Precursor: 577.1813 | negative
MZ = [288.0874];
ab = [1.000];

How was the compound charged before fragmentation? [2M-H]-. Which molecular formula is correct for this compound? C15H15NO5. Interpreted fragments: 288.0874 C15H14NO5-. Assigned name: 7-(1,3-dioxaindane-4-carbonyl)-7-azabicyclo[2.2.1]heptane-2-carboxylic acid. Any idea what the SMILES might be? O=C(O)C1CC2CCC1N2C(=O)c1cccc2c1OCO2. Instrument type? Bruker timsTOF Pro 2. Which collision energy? 40 eV. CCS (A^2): 223.7.
